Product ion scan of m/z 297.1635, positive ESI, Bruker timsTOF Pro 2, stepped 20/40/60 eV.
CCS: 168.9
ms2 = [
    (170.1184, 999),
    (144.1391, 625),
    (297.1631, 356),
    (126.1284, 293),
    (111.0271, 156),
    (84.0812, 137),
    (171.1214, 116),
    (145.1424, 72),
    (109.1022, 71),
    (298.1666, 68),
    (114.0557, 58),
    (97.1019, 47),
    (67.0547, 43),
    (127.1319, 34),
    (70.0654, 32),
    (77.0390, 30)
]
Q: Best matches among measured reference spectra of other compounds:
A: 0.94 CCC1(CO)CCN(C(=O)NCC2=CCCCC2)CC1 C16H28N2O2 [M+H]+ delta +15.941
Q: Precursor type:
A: [M+H]+
Q: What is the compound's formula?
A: C15H24N2O2S
Q: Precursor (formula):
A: C15H25N2O2S+
Q: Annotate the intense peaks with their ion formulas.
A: 170.1184 C9H16NO2+, 144.1391 C8H18NO+, 126.1284 C8H16N+
Q: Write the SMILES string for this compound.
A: CCC1(CO)CCN(C(=O)NCCc2ccsc2)CC1
